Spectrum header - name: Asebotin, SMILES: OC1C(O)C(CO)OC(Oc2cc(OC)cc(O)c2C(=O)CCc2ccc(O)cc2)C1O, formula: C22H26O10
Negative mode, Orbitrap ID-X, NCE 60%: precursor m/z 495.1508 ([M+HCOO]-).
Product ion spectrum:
81.0346 12 C5H5O-
122.0375 9 C7H6O2-
125.0245 36 C6H5O3-
151.0038 10
152.0116 41
166.0272 32 C8H6O4-
203.0712 12 C12H11O3-
243.1018 76 C15H15O3-
254.0575 14 C15H10O4-
269.0809 20 C16H13O4-
272.0679 7 C15H12O5-
287.0912 100 C16H15O5-
